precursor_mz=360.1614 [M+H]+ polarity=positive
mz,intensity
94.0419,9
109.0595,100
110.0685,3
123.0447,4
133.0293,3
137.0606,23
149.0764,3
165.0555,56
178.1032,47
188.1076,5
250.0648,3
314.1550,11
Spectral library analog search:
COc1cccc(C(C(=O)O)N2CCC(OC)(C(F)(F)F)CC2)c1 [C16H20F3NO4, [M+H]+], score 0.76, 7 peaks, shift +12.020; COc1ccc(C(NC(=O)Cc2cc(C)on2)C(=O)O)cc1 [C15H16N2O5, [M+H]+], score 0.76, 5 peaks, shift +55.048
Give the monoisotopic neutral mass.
359.1533
Q: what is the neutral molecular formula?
C20H22FNO4
What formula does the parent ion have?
C20H23FNO4+
What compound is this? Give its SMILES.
COc1cccc(C(C(=O)O)N2CCC(O)(Cc3ccc(F)cc3)C2)c1
MS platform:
Bruker timsTOF Pro 2
CE:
40 eV
Collision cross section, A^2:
185.9
